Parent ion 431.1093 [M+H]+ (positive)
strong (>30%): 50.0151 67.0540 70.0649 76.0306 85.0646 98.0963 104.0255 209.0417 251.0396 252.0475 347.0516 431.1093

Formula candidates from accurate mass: C21H22N2O4S2 (-0.2 ppm), C20H18N2O9 (+1.8 ppm), C22H15FN6OS (+1.9 ppm), C16H22F4N2O3S2 (+2.9 ppm); 147 CHNOPSFCl formulas within 5 ppm. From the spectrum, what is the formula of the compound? C21H22N2O4S2. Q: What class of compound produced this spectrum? Benzenoids > Benzene and substituted derivatives > Benzenesulfonamides. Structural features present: amide; sulfonamide; benzene ring; thiophene. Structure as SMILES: CN(CC1CCCO1)S(=O)(=O)c1ccc(C(=O)Nc2ccc3sccc3c2)cc1. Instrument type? Orbitrap ID-X, MSn scans merged into one pseudo-MS2. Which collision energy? stepped or merged NCE 20/30/40/60.
